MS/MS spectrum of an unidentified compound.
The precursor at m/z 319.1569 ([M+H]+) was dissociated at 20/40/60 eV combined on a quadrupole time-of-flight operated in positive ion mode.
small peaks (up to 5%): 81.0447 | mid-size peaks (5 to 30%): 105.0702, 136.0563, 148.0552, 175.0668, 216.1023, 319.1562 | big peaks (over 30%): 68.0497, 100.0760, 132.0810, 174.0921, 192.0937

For [M+H]+ the neutral molecule weighs 319.1569 - 1.0073 = 318.1496.
Elemental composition C16H19FN4O2 (+1.3 ppm, RDBE 9), picked from 38 formulas within 10 ppm.
Top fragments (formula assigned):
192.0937 C10H11FN3+, loss of C6H9NO2
175.0668 C10H8FN2+, loss of C6H12N2O2
100.0760 C5H10NO+, loss of C11H10FN3O
81.0447 C4H5N2+, loss of C12H15FN2O2
68.0497 C4H6N+, loss of C12H14FN3O2
Structural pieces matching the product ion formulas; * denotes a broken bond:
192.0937 *Nc1cnn(-c2ccccc2F)c1C
175.0668 *c1cnn(-c2ccccc2F)c1C
100.0760 *C1CC(OC)CN1
81.0447 *c1cnn(*)c1C
The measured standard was (2R,4R)-N-[1-(2-fluorophenyl)-5-methyl-1H-pyrazol-4-yl]-4-methoxypyrrolidine-2-carboxamide (C16H19FN4O2), SMILES COC1CNC(C(=O)Nc2cnn(-c3ccccc3F)c2C)C1.
Because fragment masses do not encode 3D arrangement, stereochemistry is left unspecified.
